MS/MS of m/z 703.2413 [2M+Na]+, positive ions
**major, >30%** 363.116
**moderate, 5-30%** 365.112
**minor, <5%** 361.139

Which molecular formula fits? C16H21FN2O3S
Ring/double-bond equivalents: 7
Instrument: Bruker timsTOF Pro 2
Collision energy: 40 eV
CCS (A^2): 257.2
